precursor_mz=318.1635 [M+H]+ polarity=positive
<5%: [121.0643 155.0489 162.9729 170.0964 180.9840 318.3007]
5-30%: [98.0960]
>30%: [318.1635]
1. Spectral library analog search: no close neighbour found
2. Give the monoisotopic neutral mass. 317.1562
3. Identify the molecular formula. C17H23N3OS
4. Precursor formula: C17H24N3OS+
5. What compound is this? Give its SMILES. N#Cc1c(NC(=O)CN2CCCCC2)sc2c1CCCCC2
6. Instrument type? Orbitrap ID-X
7. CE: 20% (normalized)
